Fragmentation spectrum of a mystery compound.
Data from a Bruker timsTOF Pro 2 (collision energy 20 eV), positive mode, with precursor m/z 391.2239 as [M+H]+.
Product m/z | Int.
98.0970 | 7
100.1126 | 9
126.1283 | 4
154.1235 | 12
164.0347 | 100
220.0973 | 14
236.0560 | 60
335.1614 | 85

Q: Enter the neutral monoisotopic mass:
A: 390.2155
Q: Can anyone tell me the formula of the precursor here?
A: C21H31N2O5+
Q: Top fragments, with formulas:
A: 335.1614 C17H23N2O5+; 236.0560 C11H10NO5+; 164.0347 C8H6NO3+
Q: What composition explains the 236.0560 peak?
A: C11H10NO5+
Q: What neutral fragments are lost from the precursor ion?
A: C4H8 (butene) to 335.1614
Q: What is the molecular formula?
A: C21H30N2O5
Q: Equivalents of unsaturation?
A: 8
Q: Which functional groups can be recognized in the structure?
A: ester, amide, carbamate, benzene ring, piperidine
Q: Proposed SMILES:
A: CC1CCN(C(=O)C(C)OC(=O)c2cccc(NC(=O)OC(C)(C)C)c2)CC1
